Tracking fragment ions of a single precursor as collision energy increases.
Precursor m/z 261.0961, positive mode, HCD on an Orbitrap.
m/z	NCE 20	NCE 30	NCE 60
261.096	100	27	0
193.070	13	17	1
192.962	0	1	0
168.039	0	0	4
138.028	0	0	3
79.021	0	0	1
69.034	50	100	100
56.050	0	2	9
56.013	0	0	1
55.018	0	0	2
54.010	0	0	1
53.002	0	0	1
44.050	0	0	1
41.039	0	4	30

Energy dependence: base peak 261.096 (C10H12F3N4O+) at low CE -> 69.034 (C4H5O+) at high CE.
Which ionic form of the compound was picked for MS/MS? [M+H]+. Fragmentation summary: 193.070 C6H8F3N4+; 69.034 C4H5O+; 41.039 C3H5+. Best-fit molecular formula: C10H11F3N4O. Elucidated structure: O=C(C1CC1)N1CCn2c(nnc2C(F)(F)F)C1.
